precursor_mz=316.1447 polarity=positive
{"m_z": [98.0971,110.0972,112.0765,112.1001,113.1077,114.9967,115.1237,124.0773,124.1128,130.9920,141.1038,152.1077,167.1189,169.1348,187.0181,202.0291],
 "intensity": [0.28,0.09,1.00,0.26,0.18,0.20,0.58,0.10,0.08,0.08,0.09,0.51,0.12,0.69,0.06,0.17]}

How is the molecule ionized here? [M+H]+. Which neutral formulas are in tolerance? C10H26N3O4PS (-2.3 ppm), C12H21N5O3S (+2.9 ppm), C15H17F4N3 (+5.0 ppm), C11H24Cl2FN5 (-5.9 ppm), C16H23ClFNO2 (-8.6 ppm); 35 CHNOPSFCl formulas within 10 ppm. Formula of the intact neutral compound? C12H21N5O3S. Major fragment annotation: 169.1348 C9H17N2O+; 115.1237 C6H15N2+; 112.0765 C6H10NO+. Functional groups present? amide, secondary amine, sulfonamide, piperazine, pyrazole. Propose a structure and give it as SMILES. CC1CN(C(=O)CCn2cc(S(N)(=O)=O)cn2)CC(C)N1. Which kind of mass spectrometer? Bruker timsTOF Pro 2. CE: 40 eV. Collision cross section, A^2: 162.1.
